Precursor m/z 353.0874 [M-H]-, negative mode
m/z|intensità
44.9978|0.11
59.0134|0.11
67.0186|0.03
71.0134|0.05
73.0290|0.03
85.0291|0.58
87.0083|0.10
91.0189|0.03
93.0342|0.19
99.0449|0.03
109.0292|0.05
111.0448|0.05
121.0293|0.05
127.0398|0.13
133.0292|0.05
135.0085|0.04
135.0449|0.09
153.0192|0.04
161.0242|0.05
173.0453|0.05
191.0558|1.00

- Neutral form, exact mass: 354.0951
- Which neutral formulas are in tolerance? C17H17ClF2N2O2 (0.0 ppm), C11H23N4O3PS2 (-0.7 ppm), C16H18O9 (-1.1 ppm); 55 CHNOPSFCl formulas within 5 ppm
- Candidate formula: C16H18O9
- What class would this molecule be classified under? Alcohols and polyols
- What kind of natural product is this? Shikimates and Phenylpropanoids / Phenylpropanoids (C6-C3) / Cinnamic acids and derivatives
- Identify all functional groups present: carboxylic acid; ester; phenol; alcohol; benzene ring
- Structure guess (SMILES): O=C(C=Cc1ccc(O)c(O)c1)OC1(C(=O)O)CC(O)C(O)C(O)C1
- Proper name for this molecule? 1-Caffeoylquinic acid
- Taxa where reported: Morus alba, Cynara cardunculus and 1 more
- MS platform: Orbitrap ID-X
- Collision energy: NCE 60
